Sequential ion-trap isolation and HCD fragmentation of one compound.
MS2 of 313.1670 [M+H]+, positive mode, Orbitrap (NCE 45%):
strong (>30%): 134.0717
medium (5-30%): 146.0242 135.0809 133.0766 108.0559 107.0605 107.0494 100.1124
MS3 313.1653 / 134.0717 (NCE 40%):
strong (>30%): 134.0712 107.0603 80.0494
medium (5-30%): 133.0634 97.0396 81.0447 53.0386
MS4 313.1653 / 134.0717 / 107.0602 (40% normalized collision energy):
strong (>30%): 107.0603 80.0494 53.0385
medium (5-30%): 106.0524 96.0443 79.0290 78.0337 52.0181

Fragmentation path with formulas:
C17H21N4O2+, minus C10H13NO2 gives C7H8N3+, minus CHN gives C6H7N2+
{"formula": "C17H20N4O2", "smiles": "CCOc1ccc(CC(=O)NC2CN(c3cnccn3)C2)cc1"}
